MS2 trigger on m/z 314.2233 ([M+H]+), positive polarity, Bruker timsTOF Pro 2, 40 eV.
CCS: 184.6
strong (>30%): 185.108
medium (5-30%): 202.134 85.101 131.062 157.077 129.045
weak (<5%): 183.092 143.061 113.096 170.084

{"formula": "C19H27N3O", "smiles": "CCC(CC)CC(=O)NC1CCN(c2ccc(C#N)cc2)CC1"}
